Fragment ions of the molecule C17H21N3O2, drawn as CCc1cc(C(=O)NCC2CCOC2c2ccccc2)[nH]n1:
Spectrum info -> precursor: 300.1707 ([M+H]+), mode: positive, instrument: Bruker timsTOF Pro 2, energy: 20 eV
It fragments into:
abundant (30-100%) at m/z 123.0561 [C6H7N2O+]; 152.0828 [C7H10N3O+].
less abundant (5-30%) at m/z 143.0865 [C11H11+]; 140.0831 [C6H10N3O+].
